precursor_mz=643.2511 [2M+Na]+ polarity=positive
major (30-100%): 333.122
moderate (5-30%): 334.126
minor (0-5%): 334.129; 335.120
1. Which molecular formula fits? C18H18N2O3
2. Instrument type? Bruker timsTOF Pro 2
3. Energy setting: stepped 20/40 eV
4. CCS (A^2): 254.7
